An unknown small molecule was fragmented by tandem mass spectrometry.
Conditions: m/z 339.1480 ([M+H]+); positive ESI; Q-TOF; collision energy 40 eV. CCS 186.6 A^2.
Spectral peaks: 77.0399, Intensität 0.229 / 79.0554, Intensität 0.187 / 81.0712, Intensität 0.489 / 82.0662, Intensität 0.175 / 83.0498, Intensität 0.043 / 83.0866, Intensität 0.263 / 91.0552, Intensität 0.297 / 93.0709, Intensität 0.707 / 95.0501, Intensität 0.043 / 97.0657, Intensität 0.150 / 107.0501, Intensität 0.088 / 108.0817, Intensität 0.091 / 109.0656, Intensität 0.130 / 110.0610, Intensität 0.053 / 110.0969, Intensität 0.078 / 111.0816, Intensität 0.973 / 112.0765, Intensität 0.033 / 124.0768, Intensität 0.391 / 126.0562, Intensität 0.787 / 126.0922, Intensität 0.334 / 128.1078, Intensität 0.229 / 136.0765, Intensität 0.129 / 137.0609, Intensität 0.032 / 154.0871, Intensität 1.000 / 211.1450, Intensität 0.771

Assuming [M+H]+, what neutral mass results? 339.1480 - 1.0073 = 338.1407 Da.
Formula: C17H23ClN2O3, +3.0 ppm, RDBE 7 (one of 54 candidates at 10 ppm).
Fragment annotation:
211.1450 C11H19N2O2+, loss of C6H5ClO
154.0871 C8H12NO2+, loss of C9H12ClNO
126.0922 C7H12NO+, loss of C10H12ClNO2
126.0562 C6H8NO2+, loss of C11H16ClNO
124.0768 C7H10NO+, loss of C10H14ClNO2
111.0816 C7H11O+, loss of C10H13ClN2O2
93.0709 C7H9+, loss of C10H15ClN2O3
91.0552 C7H7+, loss of C10H17ClN2O3
81.0712 C6H9+, loss of C11H15ClN2O3
Candidate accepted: CC(CNC(=O)N1CCC2(CCOC2)C1)Oc1ccc(Cl)cc1, C17H23ClN2O3.
